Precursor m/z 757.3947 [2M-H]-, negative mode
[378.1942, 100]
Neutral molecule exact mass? 379.2008
So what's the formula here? C21H25N5O2
Which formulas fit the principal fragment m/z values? 378.1942 C21H24N5O2-
Instrument: Bruker timsTOF Pro 2
Which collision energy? 20 eV
CCS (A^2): 285.4
